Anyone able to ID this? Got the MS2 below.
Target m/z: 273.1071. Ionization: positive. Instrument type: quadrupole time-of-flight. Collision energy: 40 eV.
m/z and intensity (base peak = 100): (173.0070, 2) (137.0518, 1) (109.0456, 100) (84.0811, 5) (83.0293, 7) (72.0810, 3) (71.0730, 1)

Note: [M+H]+ assumed; M = 273.1071 - 1.0073 = 272.0998 Da.
formula_candidates=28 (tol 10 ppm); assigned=C12H17FN2O2S; error=+1.3 ppm; rdbe=5
Assign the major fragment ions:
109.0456 C7H6F+, loss of C5H12N2O2S; fluorobenzyl
84.0811 C5H10N+, loss of C7H8FNO2S
Pretty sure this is Cc1c(F)cccc1S(=O)(=O)N1CC(N(C)C)C1 - formula checks out as C12H17FN2O2S.
